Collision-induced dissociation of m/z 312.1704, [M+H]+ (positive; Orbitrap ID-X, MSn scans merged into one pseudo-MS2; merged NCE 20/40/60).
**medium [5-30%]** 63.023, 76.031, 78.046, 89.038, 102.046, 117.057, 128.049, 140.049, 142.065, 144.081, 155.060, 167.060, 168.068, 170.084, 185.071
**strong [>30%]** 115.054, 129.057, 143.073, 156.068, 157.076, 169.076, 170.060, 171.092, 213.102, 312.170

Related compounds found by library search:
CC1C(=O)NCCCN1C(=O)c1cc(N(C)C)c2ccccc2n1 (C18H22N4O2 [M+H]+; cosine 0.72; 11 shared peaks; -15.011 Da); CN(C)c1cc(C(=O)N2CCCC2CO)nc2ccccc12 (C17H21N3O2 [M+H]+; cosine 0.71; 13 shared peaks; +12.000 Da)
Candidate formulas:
C18H21N3O2 (-0.8 ppm), C15H25ClF3N (+1.2 ppm), C10H23ClFN7O (-1.7 ppm), C12H27Cl2N5 (-3.9 ppm); 13 CHNOPSFCl formulas within 5 ppm
Q: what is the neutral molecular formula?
C18H21N3O2
Label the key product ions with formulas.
213.102 C13H13N2O+; 171.092 C11H11N2+; 170.060 C11H8NO+; 169.076 C11H9N2+; 129.057 C9H7N+
Fragment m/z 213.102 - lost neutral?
C5H9NO
Proposed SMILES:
O=C(C1CN(c2ccnc3ccccc23)CCO1)N1CCCC1
